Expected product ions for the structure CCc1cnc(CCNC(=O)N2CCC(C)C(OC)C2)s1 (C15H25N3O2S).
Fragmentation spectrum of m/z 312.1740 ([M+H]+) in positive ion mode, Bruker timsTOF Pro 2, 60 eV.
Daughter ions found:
- tall: 140.053; 125.030
- medium: 183.060; 127.045; 112.022; 98.097; 87.027; 85.011
